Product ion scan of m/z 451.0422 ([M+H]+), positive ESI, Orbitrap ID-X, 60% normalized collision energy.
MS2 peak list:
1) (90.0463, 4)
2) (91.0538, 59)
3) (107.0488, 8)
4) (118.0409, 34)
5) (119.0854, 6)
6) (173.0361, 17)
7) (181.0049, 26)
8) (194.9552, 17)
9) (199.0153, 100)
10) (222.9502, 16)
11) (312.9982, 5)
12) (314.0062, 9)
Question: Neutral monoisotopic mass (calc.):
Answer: 450.0344
Question: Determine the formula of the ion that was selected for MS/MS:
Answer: C19H21BrN2O4P+
Question: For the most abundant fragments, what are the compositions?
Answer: 222.9502 C8H4BrN2O+; 194.9552 C7H4BrN2+; 91.0538 C7H7+
Question: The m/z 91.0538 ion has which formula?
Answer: C7H7+
Question: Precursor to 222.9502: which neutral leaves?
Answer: C11H17O3P
Question: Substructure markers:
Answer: 91.0538 = benzyl/tropylium
Question: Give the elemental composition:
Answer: C19H20BrN2O4P
Question: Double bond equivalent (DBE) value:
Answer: 11
Question: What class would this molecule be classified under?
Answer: Benzene and substituted derivatives / Anilides
Question: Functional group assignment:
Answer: amide, nitrile, benzene ring, aryl bromide
Question: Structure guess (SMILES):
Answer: CCOP(=O)(Cc1ccc(C(=O)Nc2ccc(Br)cc2C#N)cc1)OCC
Question: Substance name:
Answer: Ibrolipim
